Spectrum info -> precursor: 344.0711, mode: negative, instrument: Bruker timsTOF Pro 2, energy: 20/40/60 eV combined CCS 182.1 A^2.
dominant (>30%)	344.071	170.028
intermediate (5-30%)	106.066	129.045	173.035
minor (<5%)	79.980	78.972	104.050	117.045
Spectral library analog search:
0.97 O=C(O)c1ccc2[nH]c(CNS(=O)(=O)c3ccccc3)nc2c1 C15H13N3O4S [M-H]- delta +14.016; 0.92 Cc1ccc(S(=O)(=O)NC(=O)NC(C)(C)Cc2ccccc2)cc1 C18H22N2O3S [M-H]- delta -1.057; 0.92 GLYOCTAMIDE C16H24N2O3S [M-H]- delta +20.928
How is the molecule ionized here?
[M-H]-
What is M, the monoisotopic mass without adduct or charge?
345.0783
Predicted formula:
C16H15N3O4S
Major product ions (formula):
173.035 C9H5N2O2-; 170.028 C7H8NO2S-; 129.045 C8H5N2-; 79.980 H2NO2S-
What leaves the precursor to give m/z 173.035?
C7H9NO2S
Groups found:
carboxylic acid; sulfonamide; benzene ring; imidazole
Structure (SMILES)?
Cc1ccc(S(=O)(=O)NCc2nc3cc(C(=O)O)ccc3[nH]2)cc1
